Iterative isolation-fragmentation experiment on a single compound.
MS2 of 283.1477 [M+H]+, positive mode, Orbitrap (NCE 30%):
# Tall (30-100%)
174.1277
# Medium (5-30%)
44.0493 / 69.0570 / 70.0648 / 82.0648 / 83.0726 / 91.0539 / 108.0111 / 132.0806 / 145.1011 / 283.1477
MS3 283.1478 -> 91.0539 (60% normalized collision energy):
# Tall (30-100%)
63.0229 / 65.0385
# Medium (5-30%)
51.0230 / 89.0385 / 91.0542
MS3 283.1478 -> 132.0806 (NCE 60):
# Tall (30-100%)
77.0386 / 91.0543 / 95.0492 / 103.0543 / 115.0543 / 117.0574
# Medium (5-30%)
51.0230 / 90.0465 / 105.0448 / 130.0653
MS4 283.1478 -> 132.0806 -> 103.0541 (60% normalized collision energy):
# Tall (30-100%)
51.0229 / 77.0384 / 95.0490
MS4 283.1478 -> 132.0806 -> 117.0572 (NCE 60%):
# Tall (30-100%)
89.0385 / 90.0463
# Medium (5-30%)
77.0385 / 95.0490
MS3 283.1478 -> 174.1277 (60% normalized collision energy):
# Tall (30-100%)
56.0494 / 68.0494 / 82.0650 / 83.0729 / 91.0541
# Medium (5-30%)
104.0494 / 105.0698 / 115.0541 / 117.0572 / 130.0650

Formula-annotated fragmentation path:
C14H23N2O2S+ -(C7H16N2O2S)-> C7H7+
C14H23N2O2S+ -(C2H7NO2S)-> C12H16N+
{"formula": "C14H22N2O2S", "smiles": "c1ccc(CC2CCN(S(=O)(=O)N(C)C)CC2)cc1"}
